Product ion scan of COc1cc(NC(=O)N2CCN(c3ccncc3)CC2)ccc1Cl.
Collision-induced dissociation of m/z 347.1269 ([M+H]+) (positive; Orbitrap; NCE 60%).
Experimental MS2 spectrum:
mz,intensity,formula
70.0649,24,C4H8N+
80.0492,97,C5H6N+
93.0571,107,C6H7N+
94.0650,60,C6H8N+
95.0602,39,C5H7N2+
107.0602,103,C6H7N2+
108.0680,21,C6H8N2+
121.0759,331,C7H9N2+
122.0838,20,C7H10N2+
135.0916,28,C8H11N2+
164.1184,999,C9H14N3+
